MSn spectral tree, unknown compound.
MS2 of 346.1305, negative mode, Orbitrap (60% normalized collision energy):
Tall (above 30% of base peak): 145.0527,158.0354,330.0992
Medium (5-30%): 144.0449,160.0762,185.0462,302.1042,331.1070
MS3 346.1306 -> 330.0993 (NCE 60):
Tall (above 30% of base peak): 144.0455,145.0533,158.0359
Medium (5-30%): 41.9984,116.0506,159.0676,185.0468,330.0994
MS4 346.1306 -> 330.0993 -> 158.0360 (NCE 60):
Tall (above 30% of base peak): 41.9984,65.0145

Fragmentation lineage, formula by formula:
C19H16N5O2- -(CH4)-> C18H12N5O2-
1. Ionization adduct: [M-H]-
2. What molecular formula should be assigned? C19H17N5O2
3. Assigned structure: CC1(C)C(=O)Nc2ccc(C(=O)Nc3ccc(-n4cnnc4)cc3)cc21
